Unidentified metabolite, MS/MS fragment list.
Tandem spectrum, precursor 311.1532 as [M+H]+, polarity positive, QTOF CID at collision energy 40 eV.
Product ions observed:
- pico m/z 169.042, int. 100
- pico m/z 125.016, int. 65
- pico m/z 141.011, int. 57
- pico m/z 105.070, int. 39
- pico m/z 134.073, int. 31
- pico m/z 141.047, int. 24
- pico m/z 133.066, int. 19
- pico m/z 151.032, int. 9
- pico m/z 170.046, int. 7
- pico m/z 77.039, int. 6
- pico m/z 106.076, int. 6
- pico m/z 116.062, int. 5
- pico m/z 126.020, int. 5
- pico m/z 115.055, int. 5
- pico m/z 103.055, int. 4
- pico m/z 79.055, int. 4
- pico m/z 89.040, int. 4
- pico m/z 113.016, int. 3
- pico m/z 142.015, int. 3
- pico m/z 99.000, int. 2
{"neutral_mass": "310.1448", "precursor_ion": "C16H24ClN2O2+", "formula": "C16H23ClN2O2", "rdbe": "6", "smiles": "CCOc1cccc(Cl)c1CN1CCCN(C(C)=O)CC1"}
